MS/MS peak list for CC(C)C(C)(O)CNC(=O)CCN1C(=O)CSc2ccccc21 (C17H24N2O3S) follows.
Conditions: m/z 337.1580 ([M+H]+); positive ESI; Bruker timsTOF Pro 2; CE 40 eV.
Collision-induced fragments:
• 72.045 / 24
• 83.085 / 41
• 84.045 / 30
• 117.058 / 84
• 150.038 / 999
• 152.033 / 42
• 154.121 / 20
• 166.033 / 97
• 178.033 / 435
• 180.029 / 36
• 220.044 / 95
